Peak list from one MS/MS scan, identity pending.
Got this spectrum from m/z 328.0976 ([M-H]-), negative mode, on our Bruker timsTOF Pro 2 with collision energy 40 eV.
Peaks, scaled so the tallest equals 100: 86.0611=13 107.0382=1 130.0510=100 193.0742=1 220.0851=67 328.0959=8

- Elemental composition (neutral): C13H19N3O5S
- Structure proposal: CN(C)S(=O)(=O)Nc1cccc(OC(=O)N2CCOCC2)c1
- What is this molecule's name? 3-[(dimethylsulfamoyl)amino]phenyl morpholine-4-carboxylate
